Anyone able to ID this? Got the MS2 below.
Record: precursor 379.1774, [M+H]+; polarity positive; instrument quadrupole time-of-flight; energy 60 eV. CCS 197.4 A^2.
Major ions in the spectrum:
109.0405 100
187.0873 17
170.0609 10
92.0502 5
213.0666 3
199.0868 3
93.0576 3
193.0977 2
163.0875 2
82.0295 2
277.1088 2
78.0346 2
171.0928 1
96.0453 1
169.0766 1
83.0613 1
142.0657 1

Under [M+H]+, neutral M equals 379.1774 - 1.0073 = 378.1701 Da.
10 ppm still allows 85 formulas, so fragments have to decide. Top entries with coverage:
C18H23FN4O4 -0.6 ppm, 99%
C14H22N10OS +0.7 ppm, 99%
C19H27N2O4P -1.9 ppm, 100%
C21H22N4O3 +2.5 ppm, 100%
Coverage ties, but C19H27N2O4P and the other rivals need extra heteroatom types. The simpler C21H22N4O3 is right (+2.5 ppm; RDBE 13).
Key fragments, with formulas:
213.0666 C12H9N2O2+, loss of C9H14N2O
187.0873 C11H11N2O+, loss of C10H12N2O2
170.0609 C11H8NO+, loss of C10H15N3O2
109.0405 C5H5N2O+, loss of C16H18N2O2
92.0502 C6H6N+, loss of C15H17N3O3
Substructures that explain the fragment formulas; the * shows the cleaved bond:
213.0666 *C(=O)Nc1cccc(Oc2ccccn2)c1
187.0873 *Nc1cccc(Oc2ccccn2)c1
170.0609 *c1cccc(Oc2ccccn2)c1
109.0405 *C(=O)c1cnn(*)c1C
We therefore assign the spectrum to Cc1c(C(=O)Nc2cccc(Oc3ccccn3)c2)cnn1C1CCOCC1, a compound of formula C21H22N4O3.
